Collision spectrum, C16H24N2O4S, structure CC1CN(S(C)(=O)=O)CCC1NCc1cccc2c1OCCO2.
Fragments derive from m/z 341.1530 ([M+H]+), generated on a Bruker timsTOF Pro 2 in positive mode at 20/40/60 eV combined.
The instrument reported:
30-100%: 149.060 | 5-30%: 77.039; 105.034; 341.153 | 0-5%: 91.055; 103.055; 121.065
CCS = 174.3
